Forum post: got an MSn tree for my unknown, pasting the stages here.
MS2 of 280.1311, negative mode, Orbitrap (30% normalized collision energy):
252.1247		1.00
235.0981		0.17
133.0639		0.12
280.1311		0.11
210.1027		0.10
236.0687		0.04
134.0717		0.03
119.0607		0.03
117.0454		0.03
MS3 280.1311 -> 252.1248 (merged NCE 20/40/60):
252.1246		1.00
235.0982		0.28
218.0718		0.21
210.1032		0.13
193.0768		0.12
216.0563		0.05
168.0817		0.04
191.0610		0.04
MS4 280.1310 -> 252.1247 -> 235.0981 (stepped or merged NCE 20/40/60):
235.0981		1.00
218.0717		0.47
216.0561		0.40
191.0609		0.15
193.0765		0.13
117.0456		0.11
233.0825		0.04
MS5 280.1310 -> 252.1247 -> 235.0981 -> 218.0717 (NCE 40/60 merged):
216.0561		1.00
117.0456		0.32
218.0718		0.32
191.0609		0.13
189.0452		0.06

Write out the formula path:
C14H14N7- -(N2)-> C14H14N5- -(H3N)-> C14H11N4- -(H3N)-> C14H8N3-
Note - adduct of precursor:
[M-H]-
Formula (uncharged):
C14H15N7
Assign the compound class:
Benzene and substituted derivatives / Phenylhydrazines
Structural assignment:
c1(C(=N)N)ccc(N=NNc2ccc(C(=N)N)cc2)cc1
So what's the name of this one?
Diminazene
